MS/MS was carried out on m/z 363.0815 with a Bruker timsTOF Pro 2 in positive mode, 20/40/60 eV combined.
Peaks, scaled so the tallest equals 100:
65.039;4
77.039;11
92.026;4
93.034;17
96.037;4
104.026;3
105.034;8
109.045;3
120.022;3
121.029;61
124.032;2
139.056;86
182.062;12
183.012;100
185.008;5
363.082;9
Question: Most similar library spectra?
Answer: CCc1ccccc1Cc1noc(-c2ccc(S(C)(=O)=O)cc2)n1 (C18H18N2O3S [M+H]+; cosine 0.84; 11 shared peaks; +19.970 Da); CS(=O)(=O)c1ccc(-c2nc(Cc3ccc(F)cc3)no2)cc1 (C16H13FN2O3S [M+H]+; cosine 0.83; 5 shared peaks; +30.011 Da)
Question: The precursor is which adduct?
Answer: [M+H]+
Question: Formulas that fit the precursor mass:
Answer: C17H15FN2O4S (+1.6 ppm), C15H20FO5PS (-3.0 ppm), C17H10N6O4 (-5.9 ppm), C12H18N4O5S2 (+6.5 ppm); 143 CHNOPSFCl formulas within 10 ppm
Question: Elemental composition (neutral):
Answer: C17H15FN2O4S
Question: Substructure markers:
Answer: 109.045 = fluorobenzyl; 77.039 = phenyl
Question: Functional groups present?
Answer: sulfone; methoxy; benzene ring; aryl fluoride
Question: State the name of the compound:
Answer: 3-[(3-fluoro-4-methoxyphenyl)methyl]-5-(4-methanesulfonylphenyl)-1,2,4-oxadiazole
Question: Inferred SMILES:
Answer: COc1ccc(Cc2noc(-c3ccc(S(C)(=O)=O)cc3)n2)cc1F
